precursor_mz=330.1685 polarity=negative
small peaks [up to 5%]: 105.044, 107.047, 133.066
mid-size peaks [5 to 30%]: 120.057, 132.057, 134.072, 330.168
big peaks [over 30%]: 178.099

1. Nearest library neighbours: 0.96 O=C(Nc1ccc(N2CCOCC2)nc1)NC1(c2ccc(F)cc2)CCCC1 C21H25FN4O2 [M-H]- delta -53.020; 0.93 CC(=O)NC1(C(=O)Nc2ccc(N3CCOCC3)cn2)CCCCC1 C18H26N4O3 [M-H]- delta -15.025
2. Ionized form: [M-H]-
3. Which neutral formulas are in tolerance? C15H21N7O2 (+0.3 ppm), C14H25N3O6 (+4.4 ppm), C13H26N5O3P (-4.7 ppm), C12H27F2N3O3S (+5.0 ppm), C17H30ClNOS (+6.4 ppm); 31 CHNOPSFCl formulas within 10 ppm
4. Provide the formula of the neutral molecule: C15H21N7O2
5. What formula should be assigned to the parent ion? C15H20N7O2-
6. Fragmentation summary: 178.099 C9H12N3O-; 132.057 C7H6N3-; 120.057 C6H6N3-
7. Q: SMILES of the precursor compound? CCn1cnnc1CNC(=O)Nc1ccc(N2CCOCC2)nc1
8. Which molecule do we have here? 3-[(4-ethyl-4H-1,2,4-triazol-3-yl)methyl]-1-[6-(morpholin-4-yl)pyridin-3-yl]urea
9. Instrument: Bruker timsTOF Pro 2
10. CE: 20/40/60 eV combined
11. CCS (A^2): 187.2
